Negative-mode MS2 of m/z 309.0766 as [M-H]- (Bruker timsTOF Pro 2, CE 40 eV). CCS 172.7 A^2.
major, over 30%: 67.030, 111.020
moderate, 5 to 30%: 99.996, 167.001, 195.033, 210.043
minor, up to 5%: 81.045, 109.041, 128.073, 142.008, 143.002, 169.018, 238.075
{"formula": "C13H15ClN4O3", "smiles": "CCn1cc(Cl)cc1C(=O)NCCn1cnc(C(=O)O)c1"}
